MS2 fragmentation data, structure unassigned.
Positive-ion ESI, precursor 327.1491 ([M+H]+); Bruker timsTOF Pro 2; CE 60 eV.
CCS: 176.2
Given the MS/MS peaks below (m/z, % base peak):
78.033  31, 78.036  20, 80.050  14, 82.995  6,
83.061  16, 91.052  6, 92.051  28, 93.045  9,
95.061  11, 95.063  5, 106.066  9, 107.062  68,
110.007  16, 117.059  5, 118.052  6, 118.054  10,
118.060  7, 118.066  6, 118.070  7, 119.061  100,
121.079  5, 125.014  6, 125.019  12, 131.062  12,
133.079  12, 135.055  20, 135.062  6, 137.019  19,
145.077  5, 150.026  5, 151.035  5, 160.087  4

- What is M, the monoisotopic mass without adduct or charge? 326.1413
- Parent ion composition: C14H23N4O3S+
- Peak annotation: 119.061 C7H7N2+, 107.062 C6H7N2+, 78.033 C5H4N+
- Ion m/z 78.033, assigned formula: C5H4N+
- What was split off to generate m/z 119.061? C7H16N2O3S
- Which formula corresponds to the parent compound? C14H22N4O3S
- Note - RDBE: 6
- Functional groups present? amide, aniline nitrogen, sulfonamide, pyridine, piperazine
- Connectivity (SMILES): C1CN(C(=O)C(C)(C)C)CCN1c1ncccc1S(N)(=O)=O
